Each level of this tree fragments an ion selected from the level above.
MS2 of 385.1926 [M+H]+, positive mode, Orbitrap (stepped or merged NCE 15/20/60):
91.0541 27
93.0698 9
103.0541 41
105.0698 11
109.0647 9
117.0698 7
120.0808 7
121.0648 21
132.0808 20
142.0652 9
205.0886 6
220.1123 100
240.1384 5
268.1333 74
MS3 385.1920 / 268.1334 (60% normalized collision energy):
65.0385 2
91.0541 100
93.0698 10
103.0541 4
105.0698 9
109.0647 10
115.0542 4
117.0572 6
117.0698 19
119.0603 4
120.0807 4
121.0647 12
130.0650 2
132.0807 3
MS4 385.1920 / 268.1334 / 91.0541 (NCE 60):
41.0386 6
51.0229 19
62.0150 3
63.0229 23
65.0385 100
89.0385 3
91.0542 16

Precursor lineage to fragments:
C25H25N2O2+, minus C8H7N gives C17H18NO2+, minus C10H11NO2 gives C7H7+
1. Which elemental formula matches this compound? C25H24N2O2
2. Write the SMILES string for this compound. Cc1ccccc1OCC(=O)NCC(c1ccccc1)c1c[nH]c2ccccc12
